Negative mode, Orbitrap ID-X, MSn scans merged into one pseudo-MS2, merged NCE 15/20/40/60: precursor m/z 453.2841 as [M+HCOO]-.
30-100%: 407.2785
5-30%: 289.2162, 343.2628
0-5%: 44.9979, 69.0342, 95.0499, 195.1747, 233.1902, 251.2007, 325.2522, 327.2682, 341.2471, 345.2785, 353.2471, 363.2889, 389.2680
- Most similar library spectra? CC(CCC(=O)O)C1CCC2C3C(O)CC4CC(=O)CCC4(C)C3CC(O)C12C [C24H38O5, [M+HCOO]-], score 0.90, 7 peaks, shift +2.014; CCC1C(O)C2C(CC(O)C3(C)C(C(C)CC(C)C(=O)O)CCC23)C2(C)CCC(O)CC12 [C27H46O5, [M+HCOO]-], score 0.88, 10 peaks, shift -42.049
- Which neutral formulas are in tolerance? C25H41FOS (-0.8 ppm), C24H40O5 (-4.1 ppm), C14H37N10O2P (+5.0 ppm); 16 CHNOPSFCl formulas within 5 ppm
- Molecular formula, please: C24H40O5
- Exercise: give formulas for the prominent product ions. 407.2785 C24H39O5-, 363.2889 C23H39O3-, 343.2628 C23H35O2-, 325.2522 C23H33O-, 289.2162 C19H29O2-, 251.2007 C16H27O2-, 95.0499 C6H7O-, 69.0342 C4H5O-
- IHD? 5
- Anyone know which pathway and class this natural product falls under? Terpenoids / Steroids
- Predicted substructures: carboxylic acid; alcohol; steroid-type tetracycle
- Inferred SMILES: CC(CCC(=O)O)C1CCC2C3C(O)CC4CC(O)CCC4(C)C3CC(O)C12C
- Annotated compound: cholic acid
- Taxonomic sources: Homo sapiens, Caenorhabditis elegans
